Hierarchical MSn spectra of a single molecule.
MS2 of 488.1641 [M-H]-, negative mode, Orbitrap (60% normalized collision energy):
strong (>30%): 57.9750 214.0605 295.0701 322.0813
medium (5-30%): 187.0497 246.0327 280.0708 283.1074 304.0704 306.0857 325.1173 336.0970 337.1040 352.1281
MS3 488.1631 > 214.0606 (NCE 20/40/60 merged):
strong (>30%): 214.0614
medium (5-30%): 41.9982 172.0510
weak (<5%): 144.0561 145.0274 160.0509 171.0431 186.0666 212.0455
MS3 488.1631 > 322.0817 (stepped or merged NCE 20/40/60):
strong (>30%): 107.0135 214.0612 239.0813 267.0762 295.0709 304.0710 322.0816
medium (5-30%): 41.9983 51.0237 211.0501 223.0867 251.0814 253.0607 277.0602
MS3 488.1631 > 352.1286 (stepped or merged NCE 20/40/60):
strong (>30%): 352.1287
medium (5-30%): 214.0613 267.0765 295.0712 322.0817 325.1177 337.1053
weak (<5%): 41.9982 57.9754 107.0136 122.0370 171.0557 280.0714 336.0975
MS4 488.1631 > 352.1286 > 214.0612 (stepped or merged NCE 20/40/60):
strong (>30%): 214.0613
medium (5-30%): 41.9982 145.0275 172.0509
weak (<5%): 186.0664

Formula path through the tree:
C27H26N3O4S- -(C16H18O2S)-> C11H8N3O2-
C27H26N3O4S- -(C10H14S)-> C17H12N3O4-
C27H26N3O4S- -(C8H8S)-> C19H18N3O4- -(C8H10O2)-> C11H8N3O2-
{"formula": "C27H27N3O4S", "smiles": "COc1ccc(C2C3=C(CCCC3=O)Nc3[nH]c(SCc4ccc(C)cc4)nc(=O)c32)cc1OC"}
